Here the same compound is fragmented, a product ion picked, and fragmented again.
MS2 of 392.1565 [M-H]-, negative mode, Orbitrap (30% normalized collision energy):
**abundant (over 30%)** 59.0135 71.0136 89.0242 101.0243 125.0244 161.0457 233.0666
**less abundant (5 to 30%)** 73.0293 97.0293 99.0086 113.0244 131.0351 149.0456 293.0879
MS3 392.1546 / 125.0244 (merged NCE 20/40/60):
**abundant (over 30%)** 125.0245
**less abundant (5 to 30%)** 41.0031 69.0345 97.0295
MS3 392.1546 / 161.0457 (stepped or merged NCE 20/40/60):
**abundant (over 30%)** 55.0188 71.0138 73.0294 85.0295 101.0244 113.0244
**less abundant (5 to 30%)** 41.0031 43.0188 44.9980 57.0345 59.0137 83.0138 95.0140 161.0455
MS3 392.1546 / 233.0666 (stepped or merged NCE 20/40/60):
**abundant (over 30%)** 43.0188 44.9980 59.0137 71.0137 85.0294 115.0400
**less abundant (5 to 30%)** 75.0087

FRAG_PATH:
C16H26NO10-, minus C10H21NO7 gives C6H5O3-
C16H26NO10-, minus C10H17NO5 gives C6H9O5-
C16H26NO10-, minus C7H13NO3 gives C9H13O7-
{"formula": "C16H27NO10", "smiles": "CC(C)C(C#N)OC1OC(COC2OCC(O)(CO)C2O)C(O)C(O)C1O"}
